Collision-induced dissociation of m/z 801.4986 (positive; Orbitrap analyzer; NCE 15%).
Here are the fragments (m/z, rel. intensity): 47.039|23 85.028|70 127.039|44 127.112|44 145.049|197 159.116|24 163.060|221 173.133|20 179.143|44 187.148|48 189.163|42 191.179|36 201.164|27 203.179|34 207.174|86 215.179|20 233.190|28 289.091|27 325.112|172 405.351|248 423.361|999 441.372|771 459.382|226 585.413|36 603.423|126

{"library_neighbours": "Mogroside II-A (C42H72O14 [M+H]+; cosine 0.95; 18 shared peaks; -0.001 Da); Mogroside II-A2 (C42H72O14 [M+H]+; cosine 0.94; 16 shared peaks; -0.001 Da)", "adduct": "[M+H]+", "neutral_mass": "800.4922", "formula": "C42H72O14", "fragments": "441.372 C30H49O2+; 423.361 C30H47O+; 405.351 C30H45+", "class": "Lipids and lipid-like molecules / Steroids and steroid derivatives", "smiles": "CC(CCC(OC1OC(COC2OC(CO)C(O)C(O)C2O)C(O)C(O)C1O)C(C)(C)O)C1CCC2(C)C3CC=C4C(CCC(O)C4(C)C)C3(C)C(O)CC12C", "name": "Mogroside IIA1"}
